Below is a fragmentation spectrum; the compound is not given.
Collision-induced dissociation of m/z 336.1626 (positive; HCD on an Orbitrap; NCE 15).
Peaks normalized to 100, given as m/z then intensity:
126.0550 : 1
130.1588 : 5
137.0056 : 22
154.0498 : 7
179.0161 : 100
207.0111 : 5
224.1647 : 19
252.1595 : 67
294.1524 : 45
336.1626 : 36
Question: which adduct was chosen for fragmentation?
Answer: [M+H]+
Question: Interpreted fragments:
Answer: 294.1524 C16H24NO2S+; 252.1595 C14H22NO3+; 224.1647 C13H22NO2+; 179.0161 C9H7O2S+; 137.0056 C7H5OS+
Question: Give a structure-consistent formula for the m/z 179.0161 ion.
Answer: C9H7O2S+
Question: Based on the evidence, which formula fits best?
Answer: C18H25NO3S
Question: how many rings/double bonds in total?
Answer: 7
Question: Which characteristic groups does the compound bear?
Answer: lactam; ketone; thiophene
Question: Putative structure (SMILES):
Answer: C(C(CC)CCCC)N1C(=O)C(O)=C(C(C)=O)C1c1cccs1
